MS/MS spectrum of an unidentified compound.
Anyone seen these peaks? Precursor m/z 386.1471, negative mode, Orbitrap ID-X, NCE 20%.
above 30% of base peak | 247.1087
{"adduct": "[M-H]-", "formula": "C18H21N5O5", "smiles": "Cc1noc(CNC(=O)N2CCC(C(=O)Nc3ccc4c(c3)OCO4)CC2)n1"}
